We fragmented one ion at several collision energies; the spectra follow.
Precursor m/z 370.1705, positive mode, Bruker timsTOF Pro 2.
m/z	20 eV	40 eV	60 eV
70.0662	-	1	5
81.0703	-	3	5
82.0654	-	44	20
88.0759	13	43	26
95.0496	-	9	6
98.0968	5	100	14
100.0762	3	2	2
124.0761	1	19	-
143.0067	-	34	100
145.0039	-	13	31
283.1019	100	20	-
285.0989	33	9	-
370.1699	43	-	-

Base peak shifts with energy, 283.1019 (C14H17ClFN2O+) first, then 143.0067 (C7H5ClF+) at the top of the ramp.
What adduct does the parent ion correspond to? [M+H]+
Assigned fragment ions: 283.1019 C14H17ClFN2O+; 143.0067 C7H5ClF+; 124.0761 C7H10NO+; 98.0968 C6H12N+; 88.0759 C4H10NO+; 82.0654 C5H8N+
What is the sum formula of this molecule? C18H25ClFN3O2
Predicted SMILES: CC1(N2CCOCC2)CCN(C(=O)NCc2ccc(Cl)cc2F)CC1
